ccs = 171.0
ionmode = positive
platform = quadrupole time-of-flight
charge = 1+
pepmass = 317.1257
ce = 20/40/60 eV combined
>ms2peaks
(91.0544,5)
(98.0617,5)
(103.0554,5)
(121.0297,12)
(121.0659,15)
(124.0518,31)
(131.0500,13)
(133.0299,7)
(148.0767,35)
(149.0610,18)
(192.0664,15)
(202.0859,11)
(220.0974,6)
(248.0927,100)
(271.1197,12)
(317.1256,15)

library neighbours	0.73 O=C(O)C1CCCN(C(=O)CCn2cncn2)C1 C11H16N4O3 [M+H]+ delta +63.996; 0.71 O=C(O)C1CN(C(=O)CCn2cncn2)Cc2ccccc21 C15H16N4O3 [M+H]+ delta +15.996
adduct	[M+H]+
formula	C15H16N4O4
groups	carboxylic acid; amide; benzene ring
smiles	n1nccn1CCC(=O)N1CCOc2ccccc2C1C(=O)O
